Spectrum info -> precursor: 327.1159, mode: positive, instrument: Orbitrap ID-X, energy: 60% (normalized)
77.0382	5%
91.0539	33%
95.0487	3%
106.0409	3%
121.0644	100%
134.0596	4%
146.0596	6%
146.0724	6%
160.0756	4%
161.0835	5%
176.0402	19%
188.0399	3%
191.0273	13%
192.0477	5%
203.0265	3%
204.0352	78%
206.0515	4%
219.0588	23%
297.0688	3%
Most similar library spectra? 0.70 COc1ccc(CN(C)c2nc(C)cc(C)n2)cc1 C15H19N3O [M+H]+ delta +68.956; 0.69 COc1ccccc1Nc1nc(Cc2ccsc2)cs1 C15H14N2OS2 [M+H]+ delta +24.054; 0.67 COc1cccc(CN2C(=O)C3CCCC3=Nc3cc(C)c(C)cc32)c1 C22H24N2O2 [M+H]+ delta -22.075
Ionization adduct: [M+H]+
So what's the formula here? C18H18N2O2S
Top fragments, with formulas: 204.0352 C10H8N2OS+; 121.0644 C8H9O+; 91.0539 C7H7+
Which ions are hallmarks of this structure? 91.0539 = benzyl/tropylium; 77.0382 = phenyl
Report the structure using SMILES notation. c1ccc(Cc2csc(Nc3ccc(OC)cc3)n2)cc1OC
